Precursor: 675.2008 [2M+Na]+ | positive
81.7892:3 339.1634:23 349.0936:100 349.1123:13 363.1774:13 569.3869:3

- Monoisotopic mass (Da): 326.1067
- Molecular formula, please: C18H15FN2O3
- Instrument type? Bruker timsTOF Pro 2
- Which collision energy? 40 eV
- CCS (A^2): 258.7
